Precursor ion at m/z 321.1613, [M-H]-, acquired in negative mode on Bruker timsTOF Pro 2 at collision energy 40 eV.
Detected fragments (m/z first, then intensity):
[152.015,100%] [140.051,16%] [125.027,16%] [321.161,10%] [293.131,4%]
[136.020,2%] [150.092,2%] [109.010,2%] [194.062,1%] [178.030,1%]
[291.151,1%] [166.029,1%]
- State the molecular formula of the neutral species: C17H23FN2O3
- Compound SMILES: COc1cc(NC(=O)C2COCCN2CC2CCC2)ccc1F
